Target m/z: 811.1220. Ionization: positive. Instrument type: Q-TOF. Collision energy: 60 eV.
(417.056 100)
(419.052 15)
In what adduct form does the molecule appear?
[2M+Na]+
Elemental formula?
C17H18N2O5S2
